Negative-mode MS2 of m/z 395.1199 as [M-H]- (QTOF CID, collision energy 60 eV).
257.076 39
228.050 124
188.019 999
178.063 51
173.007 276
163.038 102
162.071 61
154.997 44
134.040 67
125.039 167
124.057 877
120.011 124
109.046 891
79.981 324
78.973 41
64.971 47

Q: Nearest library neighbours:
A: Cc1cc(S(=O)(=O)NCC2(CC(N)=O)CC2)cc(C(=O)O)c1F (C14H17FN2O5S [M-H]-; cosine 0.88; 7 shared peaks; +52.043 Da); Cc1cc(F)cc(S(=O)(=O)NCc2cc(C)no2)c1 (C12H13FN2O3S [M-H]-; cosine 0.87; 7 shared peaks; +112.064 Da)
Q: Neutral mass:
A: 396.1268
Q: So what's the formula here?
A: C17H21FN4O4S
Q: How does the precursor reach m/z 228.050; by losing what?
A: C7H9N3O2
Q: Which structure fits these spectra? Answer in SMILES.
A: Cc1ccc(F)cc1S(=O)(=O)NC1CCN(c2cc(=O)n(C)c(=O)n2C)C1
